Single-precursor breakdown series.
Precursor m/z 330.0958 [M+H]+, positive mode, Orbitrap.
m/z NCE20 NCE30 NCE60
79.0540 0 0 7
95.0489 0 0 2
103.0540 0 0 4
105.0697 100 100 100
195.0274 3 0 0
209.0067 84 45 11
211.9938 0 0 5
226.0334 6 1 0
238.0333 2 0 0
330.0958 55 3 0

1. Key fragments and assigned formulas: 209.0067 C10H6FO2S+, 105.0697 C8H9+
2. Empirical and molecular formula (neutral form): C18H16FNO2S
3. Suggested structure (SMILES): COc1c(C(=O)NCc2ccccc2C)sc2cccc(F)c12
